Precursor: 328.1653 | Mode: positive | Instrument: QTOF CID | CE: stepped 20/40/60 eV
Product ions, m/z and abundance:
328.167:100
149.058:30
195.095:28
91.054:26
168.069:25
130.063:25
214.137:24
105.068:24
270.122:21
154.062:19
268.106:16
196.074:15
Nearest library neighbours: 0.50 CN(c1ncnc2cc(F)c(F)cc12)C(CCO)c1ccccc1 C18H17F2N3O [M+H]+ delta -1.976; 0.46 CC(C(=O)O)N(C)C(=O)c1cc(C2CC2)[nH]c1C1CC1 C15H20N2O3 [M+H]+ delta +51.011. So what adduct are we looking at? [M+H]+. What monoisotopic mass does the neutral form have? 327.1583. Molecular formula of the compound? C18H21N3O3. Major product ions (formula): 214.137 C13H16N3+; 195.095 C13H11N2+; 168.069 C11H8N2+. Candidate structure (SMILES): CC(C)CC1C(=O)NCCN1C(=O)c1cccc(-c2cnco2)c1.
